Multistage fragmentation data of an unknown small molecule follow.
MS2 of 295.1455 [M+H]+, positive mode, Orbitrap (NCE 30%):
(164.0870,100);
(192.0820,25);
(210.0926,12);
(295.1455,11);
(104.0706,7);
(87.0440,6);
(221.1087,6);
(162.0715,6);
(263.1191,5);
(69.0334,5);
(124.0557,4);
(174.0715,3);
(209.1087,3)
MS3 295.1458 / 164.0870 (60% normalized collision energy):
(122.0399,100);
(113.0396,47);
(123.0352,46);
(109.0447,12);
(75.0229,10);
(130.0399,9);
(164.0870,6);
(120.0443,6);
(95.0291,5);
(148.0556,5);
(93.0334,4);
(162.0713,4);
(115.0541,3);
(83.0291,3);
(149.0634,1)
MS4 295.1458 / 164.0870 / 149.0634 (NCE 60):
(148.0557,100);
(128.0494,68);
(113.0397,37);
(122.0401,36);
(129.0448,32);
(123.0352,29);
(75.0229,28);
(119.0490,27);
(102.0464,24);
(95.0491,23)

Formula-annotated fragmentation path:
C15H20FN2O3+, minus C5H9NO3 gives C10H11FN+, minus CH3 gives C9H8FN+
1. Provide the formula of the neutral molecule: C15H19FN2O3
2. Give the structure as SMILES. COC(=O)CCNC(=O)C1CCN(c2ccccc2F)C1
